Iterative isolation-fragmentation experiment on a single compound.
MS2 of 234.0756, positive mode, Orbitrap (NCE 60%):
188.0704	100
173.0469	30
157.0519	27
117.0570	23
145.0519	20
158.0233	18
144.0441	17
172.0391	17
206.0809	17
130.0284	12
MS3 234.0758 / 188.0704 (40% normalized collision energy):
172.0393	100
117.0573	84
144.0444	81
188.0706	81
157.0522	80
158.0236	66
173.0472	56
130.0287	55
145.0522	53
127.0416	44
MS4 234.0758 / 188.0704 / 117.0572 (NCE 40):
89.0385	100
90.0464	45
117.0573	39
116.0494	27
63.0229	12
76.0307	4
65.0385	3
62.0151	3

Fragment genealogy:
C12H12NO4+, minus CH2O2 gives C11H10NO2+
How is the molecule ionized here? [M+H]+. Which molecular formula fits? C12H11NO4. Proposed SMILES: COc1cc2ccc(C(=O)O)nc2cc1OC.
